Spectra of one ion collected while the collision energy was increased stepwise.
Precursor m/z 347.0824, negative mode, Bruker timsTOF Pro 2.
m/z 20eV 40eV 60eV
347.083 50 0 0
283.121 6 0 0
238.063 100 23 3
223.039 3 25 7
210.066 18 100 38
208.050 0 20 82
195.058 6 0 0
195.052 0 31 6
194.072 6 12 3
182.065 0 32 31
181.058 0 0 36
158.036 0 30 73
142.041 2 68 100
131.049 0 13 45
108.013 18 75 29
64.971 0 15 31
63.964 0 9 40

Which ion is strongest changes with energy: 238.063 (C13H8N3O2-) at the low end, 142.041 (C8H4N3-) at the high end.
- What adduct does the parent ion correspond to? [M-H]-
- List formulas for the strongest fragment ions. 238.063 C13H8N3O2-; 210.066 C12H8N3O-; 208.050 C12H6N3O-; 194.072 C12H8N3-; 158.036 C8H4N3O-; 142.041 C8H4N3-; 108.013 C2H6NO2S-; 64.971 HO2S-
- Which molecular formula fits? C15H16N4O4S
- Annotated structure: c1(NC(=O)c2cc(S(=O)(=O)N(C)C)oc2C)ccc2c[nH]nc2c1
